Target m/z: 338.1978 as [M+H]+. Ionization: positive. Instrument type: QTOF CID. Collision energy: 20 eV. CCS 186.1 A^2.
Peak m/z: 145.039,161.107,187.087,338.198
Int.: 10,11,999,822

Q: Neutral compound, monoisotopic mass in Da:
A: 337.1903
Q: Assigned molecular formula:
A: C19H23N5O
Q: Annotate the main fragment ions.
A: 187.087 C11H11N2O+
Q: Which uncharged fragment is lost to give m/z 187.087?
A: C8H13N3
Q: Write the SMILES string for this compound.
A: [nH]1nccc1C1CCCN(C(=O)c2ccc3c(c2)ncn3C(C)C)C1
